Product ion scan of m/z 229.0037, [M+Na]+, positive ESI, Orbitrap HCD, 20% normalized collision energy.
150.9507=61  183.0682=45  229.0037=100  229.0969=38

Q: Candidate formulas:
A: C9H6N2O2S (-2.5 ppm), C6H4F2N2O4 (+2.7 ppm), C9H3F5 (-4.9 ppm); 7 CHNOPSFCl formulas within 5 ppm
Q: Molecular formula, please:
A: C9H6N2O2S
